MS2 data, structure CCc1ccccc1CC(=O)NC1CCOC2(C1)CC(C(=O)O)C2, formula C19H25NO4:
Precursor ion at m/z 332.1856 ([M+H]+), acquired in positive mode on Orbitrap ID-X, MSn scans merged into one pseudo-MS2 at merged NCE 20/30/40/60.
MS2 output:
164.1071 (999) (C10H14NO+), 119.0856 (735) (C9H11+), 93.0699 (539) (C7H9+), 91.0542 (321) (C7H7+), 56.0495 (265) (C3H6N+), 74.0600 (214) (C3H8NO+), 95.0492 (147) (C6H7O+), 51.0230 (145) (C4H3+), 202.1230 (134) (C13H16NO+), 332.1852 (113) (C19H26NO4+), 151.0754 (106) (C9H11O2+), 77.0385 (78) (C6H5+), 314.1757 (73) (C19H24NO3+), 55.0179 (69) (C3H3O+), 104.0620 (68) (C8H8+), 105.0699 (67) (C8H9+), 117.0700 (65) (C9H9+), 121.0648 (60) (C8H9O+), 65.0385 (59) (C5H5+), 55.0543 (53) (C4H7+)
